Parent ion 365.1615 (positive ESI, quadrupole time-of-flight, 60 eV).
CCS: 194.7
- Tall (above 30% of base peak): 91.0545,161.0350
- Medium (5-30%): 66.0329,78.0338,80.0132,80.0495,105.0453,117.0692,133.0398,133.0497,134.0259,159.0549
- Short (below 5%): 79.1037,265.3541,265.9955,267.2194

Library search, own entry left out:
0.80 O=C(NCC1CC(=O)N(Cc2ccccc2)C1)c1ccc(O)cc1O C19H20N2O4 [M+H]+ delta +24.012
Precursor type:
[M+H]+
Which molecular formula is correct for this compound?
C20H20N4O3
Identify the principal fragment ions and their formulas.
161.0350 C8H5N2O2+; 134.0259 C7H4NO2+; 133.0398 C7H5N2O+; 105.0453 C6H5N2+; 91.0545 C7H7+; 80.0495 C5H6N+; 78.0338 C5H4N+; 66.0329 C4H4N+
Connectivity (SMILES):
Cc1noc2ncc(C(=O)N3CCN(C(=O)Cc4ccccc4)CC3)cc12
